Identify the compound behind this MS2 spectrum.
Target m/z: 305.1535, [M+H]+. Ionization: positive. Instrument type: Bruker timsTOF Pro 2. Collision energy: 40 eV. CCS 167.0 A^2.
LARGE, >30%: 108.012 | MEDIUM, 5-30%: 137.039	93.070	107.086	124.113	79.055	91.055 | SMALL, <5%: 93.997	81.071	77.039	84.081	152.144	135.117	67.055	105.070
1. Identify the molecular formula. C13H24N2O4S
2. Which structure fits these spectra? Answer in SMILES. C(NS(=O)(=O)N(C)C)(C(=O)O)C(C1CCC1)C1CCC1
